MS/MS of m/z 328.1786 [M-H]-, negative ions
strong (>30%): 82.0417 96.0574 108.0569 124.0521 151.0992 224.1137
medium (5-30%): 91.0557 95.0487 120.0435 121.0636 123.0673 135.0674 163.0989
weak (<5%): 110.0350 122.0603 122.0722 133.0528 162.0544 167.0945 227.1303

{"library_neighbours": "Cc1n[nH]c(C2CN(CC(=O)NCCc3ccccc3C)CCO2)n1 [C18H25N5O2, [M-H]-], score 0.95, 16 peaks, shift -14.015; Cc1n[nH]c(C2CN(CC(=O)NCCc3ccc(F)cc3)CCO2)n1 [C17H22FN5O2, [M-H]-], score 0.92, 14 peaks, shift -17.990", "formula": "C17H23N5O2", "fragments": "224.1137 C9H14N5O2-, 151.0992 C7H11N4-, 135.0674 C6H7N4-, 124.0521 C5H6N3O-, 123.0673 C5H7N4-, 108.0569 C5H6N3-, 96.0574 C4H6N3-, 82.0417 C3H4N3-", "groups": "amide; tertiary amine; benzene ring; morpholine", "smiles": "Cc1n[nH]c(C2CN(CC(=O)NCCc3ccccc3)CCO2)n1", "instrument": "Bruker timsTOF Pro 2", "collision_energy": "40 eV", "ccs": "179.0"}
